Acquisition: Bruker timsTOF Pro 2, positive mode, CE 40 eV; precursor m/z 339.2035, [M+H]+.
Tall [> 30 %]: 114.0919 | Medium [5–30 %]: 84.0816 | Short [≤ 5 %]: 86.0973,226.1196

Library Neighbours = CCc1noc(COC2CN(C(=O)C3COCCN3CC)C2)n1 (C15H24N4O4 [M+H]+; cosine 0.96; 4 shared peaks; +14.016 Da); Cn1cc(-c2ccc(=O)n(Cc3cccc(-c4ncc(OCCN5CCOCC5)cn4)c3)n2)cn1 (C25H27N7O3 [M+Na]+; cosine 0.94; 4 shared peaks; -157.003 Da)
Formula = C16H26N4O4
Fragments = 226.1196 C10H16N3O3+; 114.0919 C6H12NO+; 84.0816 C5H10N+
Smiles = CCN1CCOCC1C(=O)N1CC(OCc2nnc(C(C)C)o2)C1
